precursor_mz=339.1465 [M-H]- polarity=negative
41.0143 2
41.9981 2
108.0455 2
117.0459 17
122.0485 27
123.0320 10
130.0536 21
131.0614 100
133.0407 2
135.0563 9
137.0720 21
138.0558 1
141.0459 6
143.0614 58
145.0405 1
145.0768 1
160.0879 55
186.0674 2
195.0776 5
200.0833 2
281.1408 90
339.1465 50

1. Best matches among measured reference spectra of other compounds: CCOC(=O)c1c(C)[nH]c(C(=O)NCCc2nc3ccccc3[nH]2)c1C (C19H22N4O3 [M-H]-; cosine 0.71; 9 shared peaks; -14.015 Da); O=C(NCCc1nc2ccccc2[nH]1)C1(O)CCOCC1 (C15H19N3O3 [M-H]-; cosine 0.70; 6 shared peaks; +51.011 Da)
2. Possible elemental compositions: C18H20N4O3 (+0.7 ppm), C10H21F5N4O3 (+1.2 ppm), C12H21N8O2P (+3.7 ppm); 25 CHNOPSFCl formulas within 5 ppm
3. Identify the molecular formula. C18H20N4O3
4. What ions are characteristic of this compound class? 41.9981 = cyanate
5. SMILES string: COc1cn(CC(=O)NCCc2nc3ccccc3[nH]2)c(C)cc1=O
6. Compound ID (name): EiM08-43218
7. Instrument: Orbitrap ID-X, MSn scans merged into one pseudo-MS2
8. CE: merged NCE 20/30/40/45/60
